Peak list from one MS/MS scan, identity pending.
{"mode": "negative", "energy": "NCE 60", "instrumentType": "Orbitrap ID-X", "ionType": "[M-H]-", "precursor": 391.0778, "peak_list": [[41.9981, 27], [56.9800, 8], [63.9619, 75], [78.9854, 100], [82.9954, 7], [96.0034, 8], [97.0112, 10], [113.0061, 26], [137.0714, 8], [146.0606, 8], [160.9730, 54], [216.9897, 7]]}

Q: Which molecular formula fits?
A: C18H20N2O4S2
Q: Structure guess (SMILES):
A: CS(=O)(=O)c1csc(C(=O)N2CCC(NC(=O)c3ccccc3)CC2)c1
